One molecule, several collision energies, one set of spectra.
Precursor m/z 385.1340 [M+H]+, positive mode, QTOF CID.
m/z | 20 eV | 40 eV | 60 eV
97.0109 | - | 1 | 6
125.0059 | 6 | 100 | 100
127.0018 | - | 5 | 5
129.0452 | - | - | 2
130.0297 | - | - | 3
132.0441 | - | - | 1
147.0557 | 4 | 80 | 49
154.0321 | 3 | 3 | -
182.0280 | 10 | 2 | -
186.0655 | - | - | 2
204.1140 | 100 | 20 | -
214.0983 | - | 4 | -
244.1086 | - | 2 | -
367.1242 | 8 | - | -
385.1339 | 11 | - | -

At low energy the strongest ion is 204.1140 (C11H14N3O+), but at high energy 125.0059 (C6H5OS+) outgrows it.
FRAGMENTS: 204.1140 C11H14N3O+; 147.0557 C8H7N2O+; 125.0059 C6H5OS+
FORMULA: C19H20N4O3S
SMILES: CCN(Cc1nc2ccccc2c(=O)[nH]1)C(=O)CNC(=O)c1ccc(C)s1
